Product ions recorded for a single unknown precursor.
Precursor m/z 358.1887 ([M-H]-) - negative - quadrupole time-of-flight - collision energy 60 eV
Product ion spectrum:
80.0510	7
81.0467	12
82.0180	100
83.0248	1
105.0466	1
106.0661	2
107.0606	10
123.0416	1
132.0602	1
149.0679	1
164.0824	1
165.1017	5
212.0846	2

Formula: C18H25N5O3. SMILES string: n1cc(C(=O)NC2CCCC2Oc2cn[nH]c2)c(C)n1C1CCOCC1.
